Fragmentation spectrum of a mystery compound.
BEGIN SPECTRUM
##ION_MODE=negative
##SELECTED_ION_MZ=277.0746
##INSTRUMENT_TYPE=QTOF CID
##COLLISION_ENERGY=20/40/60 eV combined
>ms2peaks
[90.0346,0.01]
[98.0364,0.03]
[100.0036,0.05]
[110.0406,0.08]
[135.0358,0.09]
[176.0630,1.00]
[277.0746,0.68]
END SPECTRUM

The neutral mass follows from [M-H]- as 277.0746 + 1.0073 = 278.0819 Da.
Entry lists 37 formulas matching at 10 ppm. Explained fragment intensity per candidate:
C12H11FN4O3 +1.3 ppm, 100%
C10H13F3N4S +2.1 ppm, 100%
C10H16FN2O4P -4.7 ppm, 100%
C12H14N4O2S -6.7 ppm, 100%
Explained-intensity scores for C12H11FN4O3 and C10H13F3N4S are indistinguishable; the molecular formula is C12H11FN4O3 (+1.3 ppm, RDBE 9).
Assign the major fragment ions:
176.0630 C9H7FN3-, loss of C3H3NO3
100.0036 C3H2NO3-, loss of C9H8FN3
Conclusion: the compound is Cc1nc(C(=O)NCC(=O)O)nn1-c1ccc(F)cc1, formula C12H11FN4O3.
